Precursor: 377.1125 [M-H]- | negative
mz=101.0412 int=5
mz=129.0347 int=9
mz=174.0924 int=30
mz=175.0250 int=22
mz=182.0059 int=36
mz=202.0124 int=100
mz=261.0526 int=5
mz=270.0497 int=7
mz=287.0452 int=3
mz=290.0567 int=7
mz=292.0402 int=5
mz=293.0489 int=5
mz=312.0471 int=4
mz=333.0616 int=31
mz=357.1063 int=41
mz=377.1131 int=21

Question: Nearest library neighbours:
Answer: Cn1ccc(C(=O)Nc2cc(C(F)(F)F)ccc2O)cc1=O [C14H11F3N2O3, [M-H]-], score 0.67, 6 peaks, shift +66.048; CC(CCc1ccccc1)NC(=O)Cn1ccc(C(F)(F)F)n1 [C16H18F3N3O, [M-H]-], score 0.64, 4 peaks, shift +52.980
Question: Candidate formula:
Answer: C19H17F3N2O3
Question: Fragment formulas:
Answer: 357.1063 C19H15F2N2O3-; 202.0124 C8H3F3NO2-; 182.0059 C8H2F2NO2-
Question: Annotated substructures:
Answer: amide, phenol, tertiary amine, benzene ring, furan, trifluoromethyl
Question: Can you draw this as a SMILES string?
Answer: CN(C)Cc1c(C(=O)Nc2ccc(O)c(C(F)(F)F)c2)oc2ccccc12
Question: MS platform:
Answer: Bruker timsTOF Pro 2
Question: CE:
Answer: 40 eV
Question: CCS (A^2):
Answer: 195.3
